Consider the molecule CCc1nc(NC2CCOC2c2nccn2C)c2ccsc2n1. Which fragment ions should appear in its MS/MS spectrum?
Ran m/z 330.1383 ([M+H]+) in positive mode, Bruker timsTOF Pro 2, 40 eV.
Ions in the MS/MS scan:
83.061	16	C4H7N2+
95.061	6	C5H7N2+
109.040	32	C5H5N2O+
109.077	2	C6H9N2+
121.077	6	C7H9N2+
123.092	5	C7H11N2+
133.077	8	C8H9N2+
151.087	100	C8H11N2O+
163.033	4	C8H7N2S+
180.060	7	C8H10N3S+
218.075	3	C11H12N3S+
230.074	6	C12H12N3S+
248.085	3	C12H14N3OS+
297.104	5	C15H15N5S+
312.128	6	C16H18N5S+
